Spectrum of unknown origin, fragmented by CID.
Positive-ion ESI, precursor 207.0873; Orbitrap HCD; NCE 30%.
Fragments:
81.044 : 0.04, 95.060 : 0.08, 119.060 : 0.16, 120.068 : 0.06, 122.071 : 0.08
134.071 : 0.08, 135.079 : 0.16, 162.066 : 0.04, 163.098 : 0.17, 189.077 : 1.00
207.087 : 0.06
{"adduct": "[M+H]+", "formula": "C9H10N4O2", "smiles": "Cc1nn(C)c(-n2cccn2)c1C(=O)O"}
